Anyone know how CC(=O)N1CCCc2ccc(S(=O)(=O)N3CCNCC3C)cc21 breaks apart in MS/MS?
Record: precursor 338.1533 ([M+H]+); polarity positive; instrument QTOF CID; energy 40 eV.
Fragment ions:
85.077 100, 174.092 40, 99.092 39, 146.061 16, 132.081 9, 70.066 7, 338.154 6, 222.059 5, 296.144 5, 84.069 4, 82.066 4, 180.048 3, 133.065 2
Collision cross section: 176.3
